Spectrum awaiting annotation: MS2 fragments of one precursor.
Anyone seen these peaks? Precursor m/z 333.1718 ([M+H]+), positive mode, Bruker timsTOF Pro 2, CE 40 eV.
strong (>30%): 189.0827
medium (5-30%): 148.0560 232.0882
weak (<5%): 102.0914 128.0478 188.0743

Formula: C17H21FN4O2
Smiles: Cn1ccnc1C(NC(=O)N1CCC(O)CC1)c1cccc(F)c1
